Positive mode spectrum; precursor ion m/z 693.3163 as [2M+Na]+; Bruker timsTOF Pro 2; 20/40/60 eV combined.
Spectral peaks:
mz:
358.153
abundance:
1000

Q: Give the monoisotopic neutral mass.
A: 335.1634
Q: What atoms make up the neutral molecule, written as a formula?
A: C20H21N3O2
